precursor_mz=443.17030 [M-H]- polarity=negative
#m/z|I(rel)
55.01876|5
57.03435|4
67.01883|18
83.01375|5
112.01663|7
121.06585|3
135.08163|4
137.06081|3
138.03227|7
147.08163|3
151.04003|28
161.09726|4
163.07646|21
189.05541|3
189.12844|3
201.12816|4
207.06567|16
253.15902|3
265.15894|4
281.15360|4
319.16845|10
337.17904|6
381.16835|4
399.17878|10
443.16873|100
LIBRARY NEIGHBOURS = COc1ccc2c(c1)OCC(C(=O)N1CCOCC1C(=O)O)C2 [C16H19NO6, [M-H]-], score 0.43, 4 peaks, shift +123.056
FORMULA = C24H28O8
PRECURSOR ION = C24H27O8-
RDBE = 11
CLASS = Organoheterocyclic compounds / Furopyrans
SMILES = CC1OC2OC(=O)C3(C)CC4=C(CO)C5=C(CC(=O)C4(C)C(C1=O)C23)C(C)(C)OC(=O)C5
NAME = Purpurogenolide E
REPORTED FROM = Penicillium purpurogenum
INSTRUMENT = Orbitrap ID-X, MSn scans merged into one pseudo-MS2
COLLISION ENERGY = merged NCE 20/40/45/60
